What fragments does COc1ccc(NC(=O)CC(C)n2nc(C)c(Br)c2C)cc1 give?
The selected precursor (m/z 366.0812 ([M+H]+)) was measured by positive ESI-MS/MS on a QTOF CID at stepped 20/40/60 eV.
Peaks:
69.0335 : 0.19, 92.0498 : 0.03, 93.0574 : 0.04, 95.0494 : 0.02, 95.0606 : 0.02, 96.0682 : 0.03, 122.0604 : 0.22, 124.0762 : 0.26, 150.0556 : 0.02, 150.0915 : 0.03, 174.0917 : 0.08, 174.9872 : 0.12, 192.1025 : 1.00, 201.0028 : 0.05, 243.0134 : 0.33, 366.0813 : 0.07
CCS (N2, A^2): 181.1
